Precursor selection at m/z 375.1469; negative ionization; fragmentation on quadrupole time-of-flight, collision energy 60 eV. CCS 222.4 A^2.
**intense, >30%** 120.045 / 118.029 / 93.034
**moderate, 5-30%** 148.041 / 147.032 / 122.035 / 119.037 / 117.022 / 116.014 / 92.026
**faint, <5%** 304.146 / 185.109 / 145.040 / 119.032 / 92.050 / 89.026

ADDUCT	[M-H]-
FORMULA	C21H20N4O3
SMILES	Cc1cc(C)cc(-n2nc(NC(=O)c3ccc4c(c3)OCC(=O)N4)cc2C)c1
